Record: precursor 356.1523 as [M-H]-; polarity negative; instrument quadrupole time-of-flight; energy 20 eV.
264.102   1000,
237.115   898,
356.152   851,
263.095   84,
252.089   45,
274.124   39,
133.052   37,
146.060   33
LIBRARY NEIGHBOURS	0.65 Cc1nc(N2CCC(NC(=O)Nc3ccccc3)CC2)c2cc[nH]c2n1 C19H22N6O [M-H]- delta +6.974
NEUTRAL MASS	357.1590
FORMULA	C21H19N5O
PRECURSOR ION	C21H18N5O-
FRAGMENTS	274.124 C19H16NO-, 264.102 C15H12N4O-, 263.095 C15H11N4O-, 252.089 C13H10N5O-, 237.115 C14H13N4-
GROUPS	amide, benzene ring
SMILES	CC1=C(C(=O)Nc2ccccc2)C(C=Cc2ccccc2)n2ncnc2N1
